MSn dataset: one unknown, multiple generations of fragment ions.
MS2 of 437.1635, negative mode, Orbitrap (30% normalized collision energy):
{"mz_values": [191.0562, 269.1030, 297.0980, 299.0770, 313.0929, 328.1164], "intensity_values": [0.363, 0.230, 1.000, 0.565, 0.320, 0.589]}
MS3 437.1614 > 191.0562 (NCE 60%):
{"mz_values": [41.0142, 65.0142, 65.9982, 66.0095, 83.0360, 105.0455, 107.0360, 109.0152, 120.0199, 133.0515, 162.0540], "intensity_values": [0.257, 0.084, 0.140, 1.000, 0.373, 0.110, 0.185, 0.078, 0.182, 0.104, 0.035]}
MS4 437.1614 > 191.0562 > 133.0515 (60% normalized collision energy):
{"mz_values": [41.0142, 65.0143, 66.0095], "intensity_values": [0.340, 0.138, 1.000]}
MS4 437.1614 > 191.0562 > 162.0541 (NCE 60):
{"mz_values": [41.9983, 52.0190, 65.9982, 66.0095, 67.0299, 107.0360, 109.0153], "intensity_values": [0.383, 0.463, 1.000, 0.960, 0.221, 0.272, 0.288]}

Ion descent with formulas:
C23H22FN4O4- -(C15H15FO2)-> C8H7N4O2- -(C2H2O2)-> C6H5N4-
C23H22FN4O4- -(C15H15FO2)-> C8H7N4O2- -(CHO)-> C7H6N4O-
Adduct	[M-H]-
Formula	C23H23FN4O4
Smiles	CCOc1cc(C2C(C(=O)OC)=C(C)Nc3ncnn32)ccc1OCc1ccccc1F
